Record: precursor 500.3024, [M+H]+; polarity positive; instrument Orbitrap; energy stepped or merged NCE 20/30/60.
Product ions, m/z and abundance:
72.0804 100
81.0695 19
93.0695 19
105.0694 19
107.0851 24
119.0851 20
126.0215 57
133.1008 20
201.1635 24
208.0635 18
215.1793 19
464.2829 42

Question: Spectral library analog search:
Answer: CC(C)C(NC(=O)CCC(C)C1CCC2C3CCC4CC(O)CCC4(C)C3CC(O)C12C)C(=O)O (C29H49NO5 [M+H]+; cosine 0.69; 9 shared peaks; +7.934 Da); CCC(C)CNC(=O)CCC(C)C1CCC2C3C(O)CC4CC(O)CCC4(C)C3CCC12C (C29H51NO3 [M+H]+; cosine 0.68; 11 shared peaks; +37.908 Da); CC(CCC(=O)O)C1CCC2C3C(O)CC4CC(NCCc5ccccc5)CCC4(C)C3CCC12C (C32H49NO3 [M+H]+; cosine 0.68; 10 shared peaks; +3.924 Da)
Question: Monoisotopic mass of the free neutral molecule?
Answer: 499.2968
Question: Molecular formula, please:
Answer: C26H45NO6S
Question: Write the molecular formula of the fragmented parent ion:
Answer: C26H46NO6S+
Question: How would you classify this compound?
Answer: Bile acids, alcohols and derivatives
Question: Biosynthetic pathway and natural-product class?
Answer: Terpenoids > Steroids > Cholane steroids
Question: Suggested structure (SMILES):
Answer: CC(CCC(=O)NCCS(=O)(=O)O)C1CCC2C3C(O)CC4CC(O)CCC4(C)C3CCC12C
